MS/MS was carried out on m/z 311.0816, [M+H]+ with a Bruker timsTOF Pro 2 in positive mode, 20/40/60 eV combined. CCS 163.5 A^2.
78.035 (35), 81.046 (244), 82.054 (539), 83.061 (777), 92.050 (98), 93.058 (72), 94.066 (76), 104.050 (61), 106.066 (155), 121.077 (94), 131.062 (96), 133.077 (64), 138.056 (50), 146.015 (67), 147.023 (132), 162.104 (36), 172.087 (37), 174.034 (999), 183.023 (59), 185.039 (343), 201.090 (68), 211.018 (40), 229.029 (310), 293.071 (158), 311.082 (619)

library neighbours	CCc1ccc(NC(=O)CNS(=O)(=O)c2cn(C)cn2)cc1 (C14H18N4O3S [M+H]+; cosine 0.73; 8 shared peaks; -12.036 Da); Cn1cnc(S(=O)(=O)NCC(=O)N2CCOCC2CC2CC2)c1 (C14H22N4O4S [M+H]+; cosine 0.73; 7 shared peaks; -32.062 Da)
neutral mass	310.0736
formula	C12H14N4O4S
groups	carboxylic acid, sulfonamide, pyridine, imidazole
smiles	Cn1cnc(S(=O)(=O)NCCc2cccc(C(=O)O)n2)c1
